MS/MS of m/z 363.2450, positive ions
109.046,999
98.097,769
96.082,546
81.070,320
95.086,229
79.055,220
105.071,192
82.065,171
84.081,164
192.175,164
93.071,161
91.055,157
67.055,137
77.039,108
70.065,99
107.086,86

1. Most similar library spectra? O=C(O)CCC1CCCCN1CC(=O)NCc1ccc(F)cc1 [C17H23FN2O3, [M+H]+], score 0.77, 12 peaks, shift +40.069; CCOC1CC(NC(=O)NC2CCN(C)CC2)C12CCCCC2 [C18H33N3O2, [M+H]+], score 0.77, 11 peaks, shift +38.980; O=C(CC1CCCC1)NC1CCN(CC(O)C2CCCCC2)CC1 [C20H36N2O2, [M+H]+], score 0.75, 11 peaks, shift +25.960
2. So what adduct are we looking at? [M+H]+
3. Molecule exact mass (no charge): 362.2370
4. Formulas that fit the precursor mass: C21H31FN2O2 (+2.1 ppm), C21H34N2OS (-4.0 ppm), C16H34N4O3S (+7.1 ppm), C18H35FN2O2S (-7.2 ppm), C20H39ClOS (-9.1 ppm); 23 CHNOPSFCl formulas within 10 ppm
5. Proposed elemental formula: C21H31FN2O2
6. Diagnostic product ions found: 109.046 = fluorobenzyl, 84.081 = tetrahydropyridinium (piperidine type), 77.039 = phenyl
7. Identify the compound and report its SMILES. CC1CCC(O)C(C2CCCCN2CC(=O)NCc2ccccc2F)C1
8. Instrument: Bruker timsTOF Pro 2
9. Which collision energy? 60 eV
10. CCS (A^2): 190.0
